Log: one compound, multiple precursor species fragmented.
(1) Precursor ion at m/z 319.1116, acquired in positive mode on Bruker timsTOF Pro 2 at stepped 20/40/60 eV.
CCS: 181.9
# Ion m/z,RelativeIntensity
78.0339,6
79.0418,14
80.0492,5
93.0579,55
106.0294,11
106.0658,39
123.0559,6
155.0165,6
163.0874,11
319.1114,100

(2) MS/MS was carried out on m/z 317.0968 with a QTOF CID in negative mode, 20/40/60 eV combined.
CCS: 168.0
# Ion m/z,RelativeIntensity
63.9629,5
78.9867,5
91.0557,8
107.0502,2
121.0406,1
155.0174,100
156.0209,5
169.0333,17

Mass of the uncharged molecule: 318.1043 from 319.1116 as [M+H]+, 318.1041 from 317.0968 as [M-H]-.
formula	C16H18N2O3S
fragments	from the [M+H]+ precursor, 163.0874 C9H11N2O+, 155.0165 C7H7O2S+, 106.0294 C6H4NO+, 79.0418 C5H5N+, 78.0339 C5H4N+
name	N-[1-(4-methylbenzenesulfonyl)propan-2-yl]pyridine-4-carboxamide
smiles	Cc1ccc(S(=O)(=O)CC(C)NC(=O)c2ccncc2)cc1
